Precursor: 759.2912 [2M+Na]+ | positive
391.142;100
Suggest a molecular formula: C16H24N4O4S. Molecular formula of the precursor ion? C32H48N8NaO8S2+. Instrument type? Bruker timsTOF Pro 2. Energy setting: 20/40/60 eV combined.
